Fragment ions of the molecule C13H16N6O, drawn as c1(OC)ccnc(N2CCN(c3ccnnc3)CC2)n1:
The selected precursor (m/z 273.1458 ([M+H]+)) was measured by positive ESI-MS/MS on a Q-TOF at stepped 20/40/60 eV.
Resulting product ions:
178.0983 / 100 [C9H12N3O+]
273.1466 / 100 [C13H17N6O+]
122.0720 / 13 [C6H8N3+]
109.0402 / 12 [C5H5N2O+]
152.0826 / 10 [C7H10N3O+]
94.0531 / 9
107.0482 / 5
150.1032 / 5 [C8H12N3+]
95.0606 / 5
138.0668 / 4 [C6H8N3O+]
162.0668 / 4 [C8H8N3O+]
163.0742 / 4
96.0448 / 3
137.0695 / 3 [C7H9N2O+]
135.0432 / 3
Ion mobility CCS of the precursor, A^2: 166.2
